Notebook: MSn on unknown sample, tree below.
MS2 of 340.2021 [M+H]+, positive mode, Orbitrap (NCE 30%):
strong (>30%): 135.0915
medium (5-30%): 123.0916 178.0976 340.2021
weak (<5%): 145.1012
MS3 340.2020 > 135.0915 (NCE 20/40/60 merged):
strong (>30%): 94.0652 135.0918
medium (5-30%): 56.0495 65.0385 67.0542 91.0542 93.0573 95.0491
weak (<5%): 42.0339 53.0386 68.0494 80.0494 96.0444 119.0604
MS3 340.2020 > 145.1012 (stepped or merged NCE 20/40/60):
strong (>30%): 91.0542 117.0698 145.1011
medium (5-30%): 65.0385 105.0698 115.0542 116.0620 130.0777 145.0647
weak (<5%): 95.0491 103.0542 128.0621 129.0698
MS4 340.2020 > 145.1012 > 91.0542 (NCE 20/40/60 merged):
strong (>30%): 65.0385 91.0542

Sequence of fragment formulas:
C20H26N3O2+ -(C12H15NO2)-> C8H11N2+
C20H26N3O2+ -(C9H13N3O2)-> C11H13+ -(C4H6)-> C7H7+
{"formula": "C20H25N3O2", "smiles": "Cn1nc(C2CC2)cc1CNC(=O)C1CCCOC1c1ccccc1"}
